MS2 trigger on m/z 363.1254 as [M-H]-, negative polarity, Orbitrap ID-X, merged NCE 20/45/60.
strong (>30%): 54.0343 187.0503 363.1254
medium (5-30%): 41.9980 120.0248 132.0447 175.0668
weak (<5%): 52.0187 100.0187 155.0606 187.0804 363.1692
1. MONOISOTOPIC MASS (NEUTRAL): 364.1336
2. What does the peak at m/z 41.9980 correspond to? CNO-
3. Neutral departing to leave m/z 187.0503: C10H9FN2
4. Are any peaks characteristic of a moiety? 41.9980 = cyanate
5. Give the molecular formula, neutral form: C20H17FN4O2
6. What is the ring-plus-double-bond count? 14
7. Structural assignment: Cn1nc(-c2ccc(F)cc2)cc1C(=O)Nc1ccc2c(c1)C(=O)NCC2
